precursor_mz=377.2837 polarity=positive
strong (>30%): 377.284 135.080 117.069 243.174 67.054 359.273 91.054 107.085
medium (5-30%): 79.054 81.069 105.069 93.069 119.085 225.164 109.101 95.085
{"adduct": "[M+H-2H2O]+", "formula": "C27H40O3", "fragments": "359.273 C27H35+; 243.174 C17H23O+; 135.080 C9H11O+; 117.069 C9H9+; 107.085 C8H11+; 91.054 C7H7+; 79.054 C6H7+; 67.054 C5H7+", "neutral_losses": "H2O (water) to 359.273", "rdbe": "8", "name": "suprasterol of calcipotriol", "smiles": "C1(C(C)C=CC(O)C2CC2)CCC2C1(C)CCCC21C2CC3=C(CC(O)CC3O)C21", "instrument": "Orbitrap ID-X", "collision_energy": "merged NCE 20/30/60"}
